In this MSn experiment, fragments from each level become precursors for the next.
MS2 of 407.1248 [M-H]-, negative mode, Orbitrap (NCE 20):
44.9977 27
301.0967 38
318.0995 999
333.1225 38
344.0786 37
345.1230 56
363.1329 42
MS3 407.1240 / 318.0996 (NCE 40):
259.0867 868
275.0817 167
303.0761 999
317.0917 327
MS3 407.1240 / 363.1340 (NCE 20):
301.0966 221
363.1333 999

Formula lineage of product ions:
C22H19N2O6-, minus CO2 gives C21H19N2O4-
formula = C22H20N2O6
smiles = CCC1(O)C(=O)OCc2c1cc1n(c2=O)C(OCCO)c2cc3ccccc3nc2-1
